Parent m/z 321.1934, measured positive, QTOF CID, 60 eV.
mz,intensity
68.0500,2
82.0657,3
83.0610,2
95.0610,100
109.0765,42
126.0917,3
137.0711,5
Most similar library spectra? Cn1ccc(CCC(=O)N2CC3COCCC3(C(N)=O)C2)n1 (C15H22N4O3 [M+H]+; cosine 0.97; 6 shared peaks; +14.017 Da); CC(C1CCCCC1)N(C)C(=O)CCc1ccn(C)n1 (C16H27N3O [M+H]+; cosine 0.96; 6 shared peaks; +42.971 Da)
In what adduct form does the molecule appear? [M+H]+
Monoisotopic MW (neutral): 320.1848
Which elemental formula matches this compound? C16H24N4O3
Note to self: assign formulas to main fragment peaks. 137.0711 C7H9N2O+, 109.0765 C6H9N2+, 95.0610 C5H7N2+, 82.0657 C5H8N+
What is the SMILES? C1CC2(C(=O)NC)CN(C(=O)CCc3ccn(C)n3)CC2CO1
